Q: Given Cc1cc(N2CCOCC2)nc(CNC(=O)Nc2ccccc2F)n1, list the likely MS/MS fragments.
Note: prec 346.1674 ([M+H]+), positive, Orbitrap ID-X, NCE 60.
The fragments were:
(209.1398,100) C10H17N4O+
(86.0599,32) C4H8NO+
(180.1133,23) C9H14N3O+
(107.0603,19) C6H7N2+
(235.1192,18) C11H15N4O2+
(192.1132,13) C10H14N3O+
(66.0337,5) C4H4N+
(110.0600,4)
